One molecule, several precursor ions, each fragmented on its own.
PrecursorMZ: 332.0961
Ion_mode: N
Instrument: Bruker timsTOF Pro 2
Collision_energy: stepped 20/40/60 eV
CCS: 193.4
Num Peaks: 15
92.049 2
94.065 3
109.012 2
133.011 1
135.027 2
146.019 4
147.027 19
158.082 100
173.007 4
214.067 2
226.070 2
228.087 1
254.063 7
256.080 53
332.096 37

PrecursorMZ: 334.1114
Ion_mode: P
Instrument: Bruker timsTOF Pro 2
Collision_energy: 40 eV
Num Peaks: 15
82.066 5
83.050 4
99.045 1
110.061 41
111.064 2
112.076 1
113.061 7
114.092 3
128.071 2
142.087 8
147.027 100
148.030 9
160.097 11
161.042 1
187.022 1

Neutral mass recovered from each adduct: 333.1034 from 332.0961 as [M-H]-, 333.1041 from 334.1114 as [M+H]+.
MolecularFormula: C17H19NO4S
Propose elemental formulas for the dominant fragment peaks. from the [M-H]- precursor, 256.080 C15H14NOS-; 254.063 C15H12NOS-; 158.082 C7H12NO3-; 147.027 C9H7S-; 146.019 C9H6S-
What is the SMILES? COCC1(C(=O)O)CCN(C(=O)Cc2csc3ccccc23)C1
Assigned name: 1-[2-(1-benzothiophen-3-yl)acetyl]-3-(methoxymethyl)pyrrolidine-3-carboxylic acid
